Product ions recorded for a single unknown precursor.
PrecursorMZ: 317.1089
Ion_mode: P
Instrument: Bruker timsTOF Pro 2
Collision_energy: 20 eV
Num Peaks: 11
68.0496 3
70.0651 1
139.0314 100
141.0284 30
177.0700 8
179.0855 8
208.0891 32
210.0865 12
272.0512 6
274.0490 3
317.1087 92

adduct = [M+H]+
formula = C14H21ClN2O2S
groups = tertiary amine, sulfonamide, benzene ring, pyrrolidine, aryl chloride
smiles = C(c1ccc(C)c(Cl)c1)N1CCC(S(=O)(=O)NCC)C1
